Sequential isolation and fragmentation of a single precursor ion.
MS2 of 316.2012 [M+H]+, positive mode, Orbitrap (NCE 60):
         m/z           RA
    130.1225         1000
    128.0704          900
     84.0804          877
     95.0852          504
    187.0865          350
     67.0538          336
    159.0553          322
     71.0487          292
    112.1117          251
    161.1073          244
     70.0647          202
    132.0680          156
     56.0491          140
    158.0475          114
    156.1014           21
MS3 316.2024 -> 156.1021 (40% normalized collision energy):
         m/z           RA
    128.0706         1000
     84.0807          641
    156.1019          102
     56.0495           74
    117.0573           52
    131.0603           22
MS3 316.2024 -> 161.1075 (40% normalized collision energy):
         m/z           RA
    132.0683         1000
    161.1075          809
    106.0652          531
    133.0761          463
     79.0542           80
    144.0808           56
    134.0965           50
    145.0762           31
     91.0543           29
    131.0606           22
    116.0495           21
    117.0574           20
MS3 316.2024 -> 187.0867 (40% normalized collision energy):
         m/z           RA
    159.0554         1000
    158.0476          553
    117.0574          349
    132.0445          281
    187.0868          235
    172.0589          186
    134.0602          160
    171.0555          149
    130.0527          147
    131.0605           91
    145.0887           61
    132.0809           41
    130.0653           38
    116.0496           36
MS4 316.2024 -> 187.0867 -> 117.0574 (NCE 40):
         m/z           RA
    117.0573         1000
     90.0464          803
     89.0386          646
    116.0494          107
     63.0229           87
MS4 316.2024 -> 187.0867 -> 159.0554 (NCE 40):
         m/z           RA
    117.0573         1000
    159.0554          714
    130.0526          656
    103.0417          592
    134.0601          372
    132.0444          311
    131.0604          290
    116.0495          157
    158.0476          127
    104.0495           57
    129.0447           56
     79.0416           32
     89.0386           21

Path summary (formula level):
C18H26N3O2+ -(C10H12N2)-> C8H14NO2+
C18H26N3O2+ -(C8H13NO2)-> C10H13N2+
C18H26N3O2+ -(C7H15NO)-> C11H11N2O+ -(C3H4NO)-> C8H7N+
C18H26N3O2+ -(C7H15NO)-> C11H11N2O+ -(C2H4)-> C9H7N2O+
Formula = C18H25N3O2
Smiles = CCn1cc(NC(=O)N2CCCCC2CCO)c2ccccc21
